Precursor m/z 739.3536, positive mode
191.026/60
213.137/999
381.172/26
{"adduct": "[2M+Na]+", "formula": "C19H26N4OS", "fragments": "213.137 C12H18N2Na+; 191.026 C7H8N2NaOS+", "rdbe": "9", "smiles": "c1cccc(CN2CCCN(C(=O)Nc3ncc(C(C)C)s3)CC2)c1", "instrument": "Bruker timsTOF Pro 2", "collision_energy": "60 eV", "ccs": "272.6"}
